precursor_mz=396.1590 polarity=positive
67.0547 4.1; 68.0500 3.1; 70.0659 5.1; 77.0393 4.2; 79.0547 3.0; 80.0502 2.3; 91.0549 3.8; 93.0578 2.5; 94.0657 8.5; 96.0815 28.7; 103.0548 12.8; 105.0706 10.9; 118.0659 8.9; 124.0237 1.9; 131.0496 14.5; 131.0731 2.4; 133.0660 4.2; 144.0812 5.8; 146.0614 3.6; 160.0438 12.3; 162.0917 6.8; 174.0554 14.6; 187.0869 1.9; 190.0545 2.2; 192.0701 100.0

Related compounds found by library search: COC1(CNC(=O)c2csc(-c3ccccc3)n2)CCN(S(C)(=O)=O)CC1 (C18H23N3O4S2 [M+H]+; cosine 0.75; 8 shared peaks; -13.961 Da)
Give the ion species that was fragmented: [M+H]+
Formulas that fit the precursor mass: C18H25N3O5S (+0.6 ppm), C14H28ClF2NO7 (-1.3 ppm), C11H25F4N7S2 (-8.0 ppm), C12H23FN7O5P (+8.8 ppm); 118 CHNOPSFCl formulas within 10 ppm
Formula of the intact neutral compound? C18H25N3O5S
Proposed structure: CNC(=O)c1cccc(CCNC(=O)N2CC3C(OC)CS(=O)(=O)C3C2)c1
Instrument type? Bruker timsTOF Pro 2
Energy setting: 60 eV
Collision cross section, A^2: 181.0
